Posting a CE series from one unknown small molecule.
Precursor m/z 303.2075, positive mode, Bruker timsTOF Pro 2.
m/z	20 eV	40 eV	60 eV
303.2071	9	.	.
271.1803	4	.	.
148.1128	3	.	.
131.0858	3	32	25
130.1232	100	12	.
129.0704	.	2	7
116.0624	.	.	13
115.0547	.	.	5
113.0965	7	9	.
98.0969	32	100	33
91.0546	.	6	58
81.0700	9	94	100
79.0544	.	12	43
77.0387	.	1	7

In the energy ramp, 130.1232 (C7H16NO+) starts as the base peak and 81.0700 (C6H9+) ends as it.
Adduct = [M+H]+
Fragments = 131.0858 C10H11+; 130.1232 C7H16NO+; 116.0624 C9H8+; 98.0969 C6H12N+; 91.0546 C7H7+; 81.0700 C6H9+; 79.0544 C6H7+
Formula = C18H26N2O2
Smiles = COC1CCCCC1NC(=O)NC1Cc2ccccc2C1C
